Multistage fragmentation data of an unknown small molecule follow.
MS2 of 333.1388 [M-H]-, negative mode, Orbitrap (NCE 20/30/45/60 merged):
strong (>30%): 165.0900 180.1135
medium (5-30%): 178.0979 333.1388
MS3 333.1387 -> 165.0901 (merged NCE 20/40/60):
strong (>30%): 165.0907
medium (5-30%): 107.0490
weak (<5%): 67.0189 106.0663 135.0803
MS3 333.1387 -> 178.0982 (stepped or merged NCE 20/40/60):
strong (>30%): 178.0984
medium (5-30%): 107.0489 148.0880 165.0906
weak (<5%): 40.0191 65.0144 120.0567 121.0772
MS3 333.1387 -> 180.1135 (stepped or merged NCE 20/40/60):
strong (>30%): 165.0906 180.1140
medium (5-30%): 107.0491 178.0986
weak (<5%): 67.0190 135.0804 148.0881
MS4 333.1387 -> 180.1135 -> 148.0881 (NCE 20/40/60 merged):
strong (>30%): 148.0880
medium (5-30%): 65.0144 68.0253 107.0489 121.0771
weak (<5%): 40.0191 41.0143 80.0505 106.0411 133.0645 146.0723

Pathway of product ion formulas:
C16H21N4O2S- -(C8H10NOS)-> C8H11N3O-
C16H21N4O2S- -(C7H9NOS)-> C9H12N3O-
C16H21N4O2S- -(C7H7NOS)-> C9H14N3O- -(CH4O)-> C8H10N3-
Provide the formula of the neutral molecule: C16H22N4O2S
Molecular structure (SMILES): CC(NC(=O)Nc1cc(C2CCCOC2)nn1C)c1cccs1
